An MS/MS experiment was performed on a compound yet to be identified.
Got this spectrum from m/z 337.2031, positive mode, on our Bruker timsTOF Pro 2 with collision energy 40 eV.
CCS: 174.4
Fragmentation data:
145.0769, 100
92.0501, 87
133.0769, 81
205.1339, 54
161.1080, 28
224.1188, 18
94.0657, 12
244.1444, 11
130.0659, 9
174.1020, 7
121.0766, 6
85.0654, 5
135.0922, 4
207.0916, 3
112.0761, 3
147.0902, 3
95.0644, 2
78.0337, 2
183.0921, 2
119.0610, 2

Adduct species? [M+H]+
Anyone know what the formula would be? C20H24N4O
Proposed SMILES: C1COC(CN(Cc2cccnc2)Cc2c(C)nc3ccccn23)C1
